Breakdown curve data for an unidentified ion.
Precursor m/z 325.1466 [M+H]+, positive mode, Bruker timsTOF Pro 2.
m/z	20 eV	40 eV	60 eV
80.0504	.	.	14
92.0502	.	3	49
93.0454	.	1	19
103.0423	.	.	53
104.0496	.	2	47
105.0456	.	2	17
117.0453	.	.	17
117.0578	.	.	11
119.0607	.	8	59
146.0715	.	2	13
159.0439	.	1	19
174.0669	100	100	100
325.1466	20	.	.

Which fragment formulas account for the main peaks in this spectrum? 174.0669 C9H8N3O+; 159.0439 C8H5N3O+; 146.0715 C8H8N3+; 117.0453 C7H5N2+
Formula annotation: C18H17FN4O
Candidate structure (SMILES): Cn1ncc(C(=O)N2CC(c3ccccc3F)C2)c1-n1cccc1
